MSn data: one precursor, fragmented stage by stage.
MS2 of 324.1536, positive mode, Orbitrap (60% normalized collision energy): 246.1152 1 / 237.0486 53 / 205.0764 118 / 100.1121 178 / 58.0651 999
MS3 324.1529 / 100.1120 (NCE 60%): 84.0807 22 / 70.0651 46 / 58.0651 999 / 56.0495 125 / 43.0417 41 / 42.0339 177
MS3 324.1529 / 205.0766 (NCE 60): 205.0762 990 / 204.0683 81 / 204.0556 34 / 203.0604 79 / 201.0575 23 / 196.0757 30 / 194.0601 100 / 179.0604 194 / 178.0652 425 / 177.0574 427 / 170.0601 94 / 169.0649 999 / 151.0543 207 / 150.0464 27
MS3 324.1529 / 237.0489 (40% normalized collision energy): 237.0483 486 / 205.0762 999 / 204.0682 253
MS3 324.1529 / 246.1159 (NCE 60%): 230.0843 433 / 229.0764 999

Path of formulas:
C19H22N3S+, minus C13H8N2S gives C6H14N+
C19H22N3S+, minus C5H13NS gives C14H9N2+
C19H22N3S+, minus C5H13N gives C14H9N2S+
C19H22N3S+, minus C2H8NS gives C17H14N2+
Determine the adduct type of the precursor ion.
[M+H]+
Candidate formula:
C19H21N3S
Name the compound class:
Organoheterocyclic compounds > Benzothiazines > Phenothiazines
Connectivity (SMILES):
CC(CN(C)C)CN1c2ccccc2Sc2ccc(C#N)cc21
Compound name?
Cyamemazine
